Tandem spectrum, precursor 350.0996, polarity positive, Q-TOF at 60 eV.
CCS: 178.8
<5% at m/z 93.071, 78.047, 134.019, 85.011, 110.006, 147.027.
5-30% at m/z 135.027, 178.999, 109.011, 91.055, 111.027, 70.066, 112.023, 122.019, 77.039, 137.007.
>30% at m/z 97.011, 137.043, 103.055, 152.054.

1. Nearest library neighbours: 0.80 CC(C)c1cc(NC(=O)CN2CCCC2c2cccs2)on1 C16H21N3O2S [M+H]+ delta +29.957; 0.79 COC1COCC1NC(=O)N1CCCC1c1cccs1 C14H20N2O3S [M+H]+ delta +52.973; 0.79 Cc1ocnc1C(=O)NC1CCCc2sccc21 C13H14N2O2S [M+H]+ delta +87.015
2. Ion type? [M+H]+
3. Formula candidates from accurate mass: C8H12F5N7O3 (+0.4 ppm), C16H19N3O2S2 (+1.3 ppm), C10H21F2N3O4S2 (-5.2 ppm); 95 CHNOPSFCl formulas within 10 ppm
4. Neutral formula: C16H19N3O2S2
5. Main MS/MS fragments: 152.054 C8H10NS+; 137.043 C8H9S+; 135.027 C8H7S+; 109.011 C6H5S+; 97.011 C5H5S+
6. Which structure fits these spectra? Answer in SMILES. NC(=O)NC(CC(=O)N1CCCC1c1cccs1)c1cccs1
7. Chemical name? [3-oxo-1-(thiophen-2-yl)-3-[2-(thiophen-2-yl)pyrrolidin-1-yl]propyl]urea
